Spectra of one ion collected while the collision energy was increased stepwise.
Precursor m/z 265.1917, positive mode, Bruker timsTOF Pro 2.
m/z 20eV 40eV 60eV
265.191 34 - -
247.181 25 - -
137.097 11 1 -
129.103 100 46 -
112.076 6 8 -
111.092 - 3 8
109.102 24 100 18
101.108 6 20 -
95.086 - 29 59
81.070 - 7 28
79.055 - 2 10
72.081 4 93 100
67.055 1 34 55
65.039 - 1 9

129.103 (C6H13N2O+) dominates at low energy and 72.081 (C4H10N+) at high energy.
Adduct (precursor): [M+H]+
For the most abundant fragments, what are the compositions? 247.181 C15H23N2O+, 137.097 C9H13O+, 129.103 C6H13N2O+, 109.102 C8H13+, 101.108 C5H13N2+, 95.086 C7H11+, 81.070 C6H9+, 79.055 C6H7+
Neutral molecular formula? C15H24N2O2
Structure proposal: CC1(C)CNC(=O)C1NC(=O)CC1CC2CCC1C2
